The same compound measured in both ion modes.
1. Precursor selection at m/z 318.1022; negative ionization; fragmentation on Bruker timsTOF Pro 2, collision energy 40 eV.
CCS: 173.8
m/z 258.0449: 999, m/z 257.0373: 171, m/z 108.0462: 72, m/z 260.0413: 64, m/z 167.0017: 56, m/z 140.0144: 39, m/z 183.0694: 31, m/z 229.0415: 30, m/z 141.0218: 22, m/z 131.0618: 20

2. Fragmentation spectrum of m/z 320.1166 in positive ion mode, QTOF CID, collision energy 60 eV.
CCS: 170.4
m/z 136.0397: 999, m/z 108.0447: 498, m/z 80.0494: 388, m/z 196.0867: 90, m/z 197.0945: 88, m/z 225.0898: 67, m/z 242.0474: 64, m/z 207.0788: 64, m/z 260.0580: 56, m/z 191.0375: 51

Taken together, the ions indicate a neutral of 319.1095 from 318.1022 as [M-H]-, 319.1093 from 320.1166 as [M+H]+.
- Which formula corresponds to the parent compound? C16H18ClN3O2
- What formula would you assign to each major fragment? from the [M-H]- precursor, 258.0449 C13H9ClN3O-; 183.0694 C9H12ClN2-; 167.0017 C7H4ClN2O-; 108.0462 C6H6NO-
- What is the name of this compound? N-{3-chloro-2-[(propan-2-yl)amino]phenyl}-6-methyl-2-oxo-1,2-dihydropyridine-3-carboxamide
- Structure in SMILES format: Cc1ccc(C(=O)Nc2cccc(Cl)c2NC(C)C)c(=O)[nH]1
